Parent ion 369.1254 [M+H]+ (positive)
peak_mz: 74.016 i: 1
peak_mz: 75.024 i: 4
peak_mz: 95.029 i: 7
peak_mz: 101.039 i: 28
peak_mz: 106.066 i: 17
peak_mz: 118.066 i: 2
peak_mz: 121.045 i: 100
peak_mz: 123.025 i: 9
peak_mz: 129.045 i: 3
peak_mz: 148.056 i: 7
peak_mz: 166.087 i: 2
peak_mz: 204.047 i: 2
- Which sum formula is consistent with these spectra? C20H17FN2O4
- Can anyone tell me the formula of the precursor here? C20H18FN2O4+
- Annotate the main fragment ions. 148.056 C9H7FN+; 101.039 C8H5+; 95.029 C6H4F+
- Neutral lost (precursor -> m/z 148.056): C11H11NO4
- What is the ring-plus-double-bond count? 13
- Substructure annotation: carboxylic acid, amide, benzene ring, aryl fluoride
- Structure, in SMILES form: O=C(O)CCc1ccc(NC(=O)Cc2coc(-c3ccc(F)cc3)n2)cc1
- Instrument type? Bruker timsTOF Pro 2
- CE: 60 eV
- CCS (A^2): 190.9
